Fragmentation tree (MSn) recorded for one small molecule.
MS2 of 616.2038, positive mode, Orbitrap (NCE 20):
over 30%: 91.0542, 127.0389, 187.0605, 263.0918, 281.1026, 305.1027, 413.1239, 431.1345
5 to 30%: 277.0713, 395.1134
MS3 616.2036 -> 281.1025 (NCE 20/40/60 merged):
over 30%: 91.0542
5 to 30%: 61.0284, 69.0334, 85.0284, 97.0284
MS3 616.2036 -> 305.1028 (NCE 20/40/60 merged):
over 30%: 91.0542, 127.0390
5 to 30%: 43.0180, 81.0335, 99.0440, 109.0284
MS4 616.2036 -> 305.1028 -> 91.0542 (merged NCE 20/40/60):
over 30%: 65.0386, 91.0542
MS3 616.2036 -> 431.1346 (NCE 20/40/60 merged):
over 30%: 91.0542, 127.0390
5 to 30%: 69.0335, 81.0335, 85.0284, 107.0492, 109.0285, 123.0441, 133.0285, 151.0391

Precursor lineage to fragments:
C30H34NO13+ -(C16H17NO7)-> C14H17O6+
C30H34NO13+ -(C14H17NO7)-> C16H17O6+ -(C9H10O6)-> C7H7+
C30H34NO13+ -(C8H11NO4)-> C22H23O9+
adduct: [M+NH4]+
formula: C30H30O13
class: Lipids and lipid-like molecules / Saccharolipids
np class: Shikimates and Phenylpropanoids > Phenylethanoids (C6-C2) > Phenylethanoids
smiles: O=C1C=CC(O)(CC(=O)OCC2OC(OC(=O)CC3(O)C=CC(=O)C=C3)C(OC(=O)Cc3ccccc3)C(O)C2O)C=C1
name: Jacaglabroside b
